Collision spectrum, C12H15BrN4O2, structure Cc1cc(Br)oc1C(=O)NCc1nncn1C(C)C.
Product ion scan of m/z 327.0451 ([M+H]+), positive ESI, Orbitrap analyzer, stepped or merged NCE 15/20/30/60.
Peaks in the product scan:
[327.045  53.8 (C12H16BrN4O2+); 284.999  39.4 (C9H10BrN4O2+); 266.988  4.1 (C9H8BrN4O+); 186.939  100.0 (C6H4BrO2+); 167.093  3.3 (C7H11N4O+); 130.949  24.1 (C4H4Br+); 125.046  10.7 (C4H5N4O+); 100.050  17.6; 82.040  5.5 (C3H4N3+); 67.018  2.0]
